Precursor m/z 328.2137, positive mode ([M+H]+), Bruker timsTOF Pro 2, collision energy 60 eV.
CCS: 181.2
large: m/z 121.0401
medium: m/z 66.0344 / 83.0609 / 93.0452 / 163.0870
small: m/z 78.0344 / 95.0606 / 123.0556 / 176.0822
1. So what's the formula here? C18H25N5O
2. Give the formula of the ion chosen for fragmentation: C18H26N5O+
3. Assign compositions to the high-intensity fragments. 163.0870 C9H11N2O+, 121.0401 C6H5N2O+, 93.0452 C5H5N2+, 83.0609 C4H7N2+, 66.0344 C4H4N+
4. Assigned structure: CC(C)Nc1ccc(C(=O)N2CCCCC2c2ccnn2C)cn1
